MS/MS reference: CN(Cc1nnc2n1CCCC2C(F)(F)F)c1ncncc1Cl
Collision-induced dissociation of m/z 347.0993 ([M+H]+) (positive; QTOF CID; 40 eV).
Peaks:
{77.0204, 2%} C3H3F2+
{115.0061, 7%} C4H4ClN2+
{129.0219, 3%}
{130.0466, 2%}
{135.0794, 2%}
{156.0327, 77%} C6H7ClN3+
{192.0746, 9%} C7H9F3N3+
{204.0748, 100%} C8H9F3N3+
{347.1008, 2%} C13H15ClF3N6+
